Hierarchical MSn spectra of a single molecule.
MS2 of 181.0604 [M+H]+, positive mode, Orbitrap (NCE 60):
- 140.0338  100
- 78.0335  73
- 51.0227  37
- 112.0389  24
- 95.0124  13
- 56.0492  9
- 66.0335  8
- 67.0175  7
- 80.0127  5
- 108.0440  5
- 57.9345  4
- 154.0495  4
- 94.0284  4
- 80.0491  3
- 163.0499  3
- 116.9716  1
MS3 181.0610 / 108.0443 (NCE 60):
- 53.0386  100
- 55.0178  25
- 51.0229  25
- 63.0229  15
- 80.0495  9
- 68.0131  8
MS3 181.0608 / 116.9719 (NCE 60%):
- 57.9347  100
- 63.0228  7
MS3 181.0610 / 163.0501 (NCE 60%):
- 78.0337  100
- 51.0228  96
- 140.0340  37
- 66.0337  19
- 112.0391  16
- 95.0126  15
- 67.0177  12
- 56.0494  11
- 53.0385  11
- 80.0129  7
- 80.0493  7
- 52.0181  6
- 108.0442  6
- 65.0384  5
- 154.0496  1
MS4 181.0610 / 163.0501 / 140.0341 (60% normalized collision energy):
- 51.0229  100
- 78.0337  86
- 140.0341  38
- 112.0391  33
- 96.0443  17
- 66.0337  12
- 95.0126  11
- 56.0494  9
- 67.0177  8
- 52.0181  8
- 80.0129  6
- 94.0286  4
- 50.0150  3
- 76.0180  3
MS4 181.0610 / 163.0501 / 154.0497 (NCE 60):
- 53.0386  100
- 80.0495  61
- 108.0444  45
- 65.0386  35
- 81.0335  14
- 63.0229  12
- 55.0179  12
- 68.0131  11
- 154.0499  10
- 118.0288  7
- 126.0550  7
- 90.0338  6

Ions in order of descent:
C8H9N2O3+, minus C2H3NO2 gives C6H6NO+
C8H9N2O3+, minus H2O gives C8H7N2O2+
Question: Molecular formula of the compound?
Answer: C8H8N2O3
Question: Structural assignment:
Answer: CNC(=O)c1ccc(C(=O)O)cn1
Question: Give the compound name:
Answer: 6-(methylcarbamoyl)pyridine-3-carboxylic acid
